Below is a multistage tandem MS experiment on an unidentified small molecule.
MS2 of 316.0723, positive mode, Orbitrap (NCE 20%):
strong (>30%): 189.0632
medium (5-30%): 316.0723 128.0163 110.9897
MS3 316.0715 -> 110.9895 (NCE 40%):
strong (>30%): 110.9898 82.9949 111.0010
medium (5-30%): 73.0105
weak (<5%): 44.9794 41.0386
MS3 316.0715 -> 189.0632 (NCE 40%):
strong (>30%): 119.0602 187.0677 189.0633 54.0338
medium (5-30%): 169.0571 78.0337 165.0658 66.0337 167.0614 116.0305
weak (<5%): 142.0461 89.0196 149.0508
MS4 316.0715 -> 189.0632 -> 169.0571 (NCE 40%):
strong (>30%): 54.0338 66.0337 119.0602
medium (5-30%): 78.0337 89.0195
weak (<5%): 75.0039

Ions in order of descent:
C13H13F3N3OS+ -(C8H10F3N3)-> C5H3OS+
C13H13F3N3OS+ -(C5H5NOS)-> C8H8F3N2+ -(FH)-> C8H7F2N2+
{"adduct": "[M+H]+", "formula": "C13H12F3N3OS", "smiles": "c1cc(C(=O)NCCc2nc(C)cc(C(F)(F)F)n2)cs1"}
